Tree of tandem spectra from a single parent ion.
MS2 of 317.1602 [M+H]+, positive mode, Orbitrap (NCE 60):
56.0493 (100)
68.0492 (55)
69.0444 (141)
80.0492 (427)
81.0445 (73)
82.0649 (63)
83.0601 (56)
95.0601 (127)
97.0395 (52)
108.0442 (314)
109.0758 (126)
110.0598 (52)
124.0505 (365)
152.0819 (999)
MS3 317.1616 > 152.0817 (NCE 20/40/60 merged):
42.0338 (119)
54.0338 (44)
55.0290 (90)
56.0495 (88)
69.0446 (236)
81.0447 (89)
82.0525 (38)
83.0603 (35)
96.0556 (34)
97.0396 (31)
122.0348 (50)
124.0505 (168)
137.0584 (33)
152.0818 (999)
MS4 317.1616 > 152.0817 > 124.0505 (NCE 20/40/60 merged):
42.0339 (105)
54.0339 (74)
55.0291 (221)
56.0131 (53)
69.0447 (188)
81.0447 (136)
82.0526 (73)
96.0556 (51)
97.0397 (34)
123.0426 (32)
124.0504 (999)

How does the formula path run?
C16H21N4O3+ -(C9H11NO2)-> C7H10N3O+ -(C2H4)-> C5H6N3O+
- Best-fit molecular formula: C16H20N4O3
- Predicted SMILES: CCc1nn(C)cc1NC(=O)Nc1ccc2c(c1)OC(C)(C)O2
- Can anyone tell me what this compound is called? 1-(2,2-dimethyl-1,3-dioxaindan-5-yl)-3-(3-ethyl-1-methyl-1H-pyrazol-4-yl)urea
